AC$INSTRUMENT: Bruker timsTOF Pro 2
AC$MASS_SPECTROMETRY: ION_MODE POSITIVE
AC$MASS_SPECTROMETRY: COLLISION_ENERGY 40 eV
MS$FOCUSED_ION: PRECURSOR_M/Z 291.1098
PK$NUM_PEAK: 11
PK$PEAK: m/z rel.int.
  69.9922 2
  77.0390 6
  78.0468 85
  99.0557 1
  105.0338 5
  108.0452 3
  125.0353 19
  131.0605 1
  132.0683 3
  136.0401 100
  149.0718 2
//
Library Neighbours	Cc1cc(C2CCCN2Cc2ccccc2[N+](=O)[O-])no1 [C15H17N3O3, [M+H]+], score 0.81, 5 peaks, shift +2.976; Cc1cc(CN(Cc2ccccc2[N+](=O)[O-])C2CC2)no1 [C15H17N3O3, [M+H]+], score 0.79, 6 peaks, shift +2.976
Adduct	[M+H]+
Neutral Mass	290.1015
Formula	C13H14N4O4
Smiles	Cc1cc(NC(=O)N(C)Cc2ccccc2[N+](=O)[O-])no1
